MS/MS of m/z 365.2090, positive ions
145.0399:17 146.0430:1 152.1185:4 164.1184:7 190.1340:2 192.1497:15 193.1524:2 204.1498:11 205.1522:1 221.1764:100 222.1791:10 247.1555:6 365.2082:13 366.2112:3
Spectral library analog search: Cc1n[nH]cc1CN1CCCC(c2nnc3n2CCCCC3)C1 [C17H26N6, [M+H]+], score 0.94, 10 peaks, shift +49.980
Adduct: [M+H]+
Formula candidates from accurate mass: C17H33FN2OS2 (-0.3 ppm), C22H27F3O (+0.9 ppm), C20H24N6O (+1.5 ppm); 43 CHNOPSFCl formulas within 10 ppm
Formula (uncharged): C20H24N6O
Which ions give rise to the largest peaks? 247.1555 C13H19N4O+; 221.1764 C12H21N4+; 204.1498 C12H18N3+; 192.1497 C11H18N3+; 164.1184 C9H14N3+; 152.1185 C8H14N3+; 145.0399 C8H5N2O+
Functional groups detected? amide, benzene ring, piperidine, pyrazole
Predicted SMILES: O=C(c1n[nH]c2ccccc12)N1CCCC(c2nnc3n2CCCCC3)C1
Best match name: 3-(3-{5H,6H,7H,8H,9H-[1,2,4]triazolo[4,3-a]azepin-3-yl}piperidine-1-carbonyl)-1H-indazole
MS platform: Bruker timsTOF Pro 2
Which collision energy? 40 eV
CCS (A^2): 190.1
